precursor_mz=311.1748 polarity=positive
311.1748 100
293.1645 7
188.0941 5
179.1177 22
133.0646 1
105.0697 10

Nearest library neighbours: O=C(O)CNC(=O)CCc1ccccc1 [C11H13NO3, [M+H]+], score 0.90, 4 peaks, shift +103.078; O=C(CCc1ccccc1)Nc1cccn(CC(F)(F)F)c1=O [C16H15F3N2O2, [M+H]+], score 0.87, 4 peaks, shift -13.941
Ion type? [M+H]+
Exact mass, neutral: 310.1681
Suggest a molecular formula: C19H22N2O2
What's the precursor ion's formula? C19H23N2O2+
Which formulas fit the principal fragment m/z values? 293.1645 C19H21N2O+, 188.0941 C11H12N2O+, 179.1177 C10H15N2O+, 105.0697 C8H9+
Annotated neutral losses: H2O (water) to 293.1645
Predicted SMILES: c1(NC(=O)CCc2ccccc2)ccccc1N1CCOCC1
Instrument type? Orbitrap ID-X
Energy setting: NCE 20
